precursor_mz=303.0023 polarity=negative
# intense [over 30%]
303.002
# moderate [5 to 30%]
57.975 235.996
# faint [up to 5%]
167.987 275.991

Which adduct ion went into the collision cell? [M-H]-. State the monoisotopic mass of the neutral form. 304.0089. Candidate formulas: C11H8Cl2F2N4 (+0.6 ppm), C10H9ClN2O7 (-0.8 ppm), C11H7ClF6O (+2.0 ppm), C12H8N4O2S2 (+2.3 ppm); 39 CHNOPSFCl formulas within 5 ppm. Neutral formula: C12H8N4O2S2. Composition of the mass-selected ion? C12H7N4O2S2-. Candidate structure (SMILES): N#CC1C(=O)Nc2[nH]c(=S)[nH]c(=O)c2C1c1cccs1. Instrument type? Orbitrap ID-X. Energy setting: 20% (normalized).
